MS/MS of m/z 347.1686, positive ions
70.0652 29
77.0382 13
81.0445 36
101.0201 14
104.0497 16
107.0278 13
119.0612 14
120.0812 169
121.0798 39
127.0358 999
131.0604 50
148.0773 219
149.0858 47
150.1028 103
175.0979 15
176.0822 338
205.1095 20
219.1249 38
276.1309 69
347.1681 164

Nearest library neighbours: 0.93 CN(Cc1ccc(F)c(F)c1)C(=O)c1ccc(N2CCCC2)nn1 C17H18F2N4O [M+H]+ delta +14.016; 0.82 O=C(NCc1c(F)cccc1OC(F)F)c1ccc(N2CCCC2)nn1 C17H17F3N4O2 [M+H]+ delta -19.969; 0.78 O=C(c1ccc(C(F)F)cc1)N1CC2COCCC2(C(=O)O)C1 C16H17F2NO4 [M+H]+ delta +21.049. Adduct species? [M+H]+. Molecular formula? C18H20F2N4O. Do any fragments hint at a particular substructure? 70.0652 = pyrrolinium (proline/pyrrolidine immonium). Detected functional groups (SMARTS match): amide, benzene ring, pyrrolidine, aryl fluoride. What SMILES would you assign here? CCN(Cc1ccc(F)c(F)c1)C(=O)c1ccc(N2CCCC2)nn1. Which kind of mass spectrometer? Bruker timsTOF Pro 2. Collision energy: 40 eV. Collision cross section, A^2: 183.9.
